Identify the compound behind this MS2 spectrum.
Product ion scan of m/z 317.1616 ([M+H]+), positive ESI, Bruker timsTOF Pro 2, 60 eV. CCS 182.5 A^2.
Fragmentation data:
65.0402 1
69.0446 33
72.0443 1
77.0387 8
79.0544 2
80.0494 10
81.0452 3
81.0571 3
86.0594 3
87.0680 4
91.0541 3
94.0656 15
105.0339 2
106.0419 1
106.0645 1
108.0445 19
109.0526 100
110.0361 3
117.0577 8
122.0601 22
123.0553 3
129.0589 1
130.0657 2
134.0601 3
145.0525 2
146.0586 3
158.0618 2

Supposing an [M+H]+ ion, M works out to 317.1616 - 1.0073 = 316.1543 Da.
36 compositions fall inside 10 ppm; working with C16H20N4O3 (+2.5 ppm; RDBE 9).
Fragment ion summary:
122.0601 C7H8NO+, loss of C9H13N3O2
117.0577 C8H7N+, loss of C8H14N3O3
108.0445 C6H6NO+, loss of C10H15N3O2
94.0656 C6H8N+, loss of C10H13N3O3
80.0494 C5H6N+, loss of C11H15N3O3
77.0387 C6H5+, loss of C10H16N4O3; phenyl
69.0446 C3H5N2+, loss of C13H16N2O3
We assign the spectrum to N-{4-[(dimethylcarbamoyl)methoxy]phenyl}-3-(1H-pyrazol-1-yl)propanamide, formula C16H20N4O3, SMILES O=C(CCn1cccn1)Nc1ccc(OCC(=O)N(C)C)cc1.
